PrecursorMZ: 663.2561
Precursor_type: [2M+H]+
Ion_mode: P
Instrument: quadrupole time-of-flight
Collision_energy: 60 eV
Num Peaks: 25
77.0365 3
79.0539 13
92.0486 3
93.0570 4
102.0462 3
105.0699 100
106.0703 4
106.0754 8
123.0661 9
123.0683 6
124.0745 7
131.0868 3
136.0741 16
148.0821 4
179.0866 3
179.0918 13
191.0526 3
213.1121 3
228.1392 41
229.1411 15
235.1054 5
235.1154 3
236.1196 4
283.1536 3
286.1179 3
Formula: C18H21NO3S
Groups: amide; methoxy; benzene ring
Smiles: COc1ccccc1NC(=O)C(C)S(=O)Cc1cccc(C)c1
Name: N-(2-methoxyphenyl)-2-[(3-methylphenyl)methanesulfinyl]propanamide
